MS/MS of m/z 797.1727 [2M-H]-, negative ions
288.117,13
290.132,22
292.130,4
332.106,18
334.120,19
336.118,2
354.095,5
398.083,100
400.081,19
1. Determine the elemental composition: C18H22ClNO5S
2. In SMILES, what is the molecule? CC(C)(Cc1cccc(Cl)c1)C(=O)N1CC2(C1)C(C(=O)O)CCS2(=O)=O
3. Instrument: Bruker timsTOF Pro 2
4. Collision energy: 40 eV
5. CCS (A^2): 266.6
